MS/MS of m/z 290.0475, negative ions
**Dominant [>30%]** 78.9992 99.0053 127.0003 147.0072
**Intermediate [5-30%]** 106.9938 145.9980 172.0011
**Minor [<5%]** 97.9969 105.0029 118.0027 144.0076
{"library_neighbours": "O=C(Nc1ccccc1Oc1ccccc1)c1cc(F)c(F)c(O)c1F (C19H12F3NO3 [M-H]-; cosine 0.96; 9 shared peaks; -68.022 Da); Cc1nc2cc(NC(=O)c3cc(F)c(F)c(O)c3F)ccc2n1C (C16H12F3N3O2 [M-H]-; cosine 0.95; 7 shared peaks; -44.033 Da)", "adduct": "[M-H]-", "formula": "C12H12F3NO2S", "groups": "amide; phenol; thioether; benzene ring; aryl fluoride", "smiles": "O=C(NC1CCCSC1)c1cc(F)c(F)c(O)c1F", "name": "2,4,5-trifluoro-3-hydroxy-N-(thian-3-yl)benzamide", "instrument": "Bruker timsTOF Pro 2", "collision_energy": "60 eV", "ccs": "164.2"}
